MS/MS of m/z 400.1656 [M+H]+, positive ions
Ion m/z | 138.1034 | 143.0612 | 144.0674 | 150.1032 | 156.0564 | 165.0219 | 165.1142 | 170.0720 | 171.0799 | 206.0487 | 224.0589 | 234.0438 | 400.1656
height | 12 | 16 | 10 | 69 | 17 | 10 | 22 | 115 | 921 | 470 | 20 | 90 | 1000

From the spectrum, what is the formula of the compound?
C19H22ClN7O
Write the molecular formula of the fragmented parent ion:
C19H23ClN7O+
Which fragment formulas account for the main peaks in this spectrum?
234.0438 C11H9ClN3O+, 206.0487 C10H9ClN3+, 170.0720 C10H8N3+
Q: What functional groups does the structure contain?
amide, pyridine, piperidine, pyrazole, aryl chloride
Structure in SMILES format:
Cc1cc(C)n(-c2ccc(Cl)c(C(=O)N3CCCC(c4n[nH]c(C)n4)C3)n2)n1
Which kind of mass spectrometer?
Bruker timsTOF Pro 2
Collision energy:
20/40/60 eV combined
CCS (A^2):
189.7
